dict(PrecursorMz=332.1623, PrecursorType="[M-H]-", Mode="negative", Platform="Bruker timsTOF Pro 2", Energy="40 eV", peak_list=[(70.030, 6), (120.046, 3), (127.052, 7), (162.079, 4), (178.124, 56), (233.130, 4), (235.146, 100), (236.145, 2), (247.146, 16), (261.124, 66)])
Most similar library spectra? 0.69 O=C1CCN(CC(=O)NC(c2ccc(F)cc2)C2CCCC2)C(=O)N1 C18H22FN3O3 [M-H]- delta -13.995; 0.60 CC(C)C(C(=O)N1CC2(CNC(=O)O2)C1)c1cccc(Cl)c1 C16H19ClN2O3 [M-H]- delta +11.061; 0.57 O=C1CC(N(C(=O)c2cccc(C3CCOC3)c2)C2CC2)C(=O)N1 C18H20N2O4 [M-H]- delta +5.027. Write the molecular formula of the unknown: C17H23N3O4. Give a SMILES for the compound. CC(C)(C)OCc1cccc(NC(=O)CN2CCC(=O)NC2=O)c1.
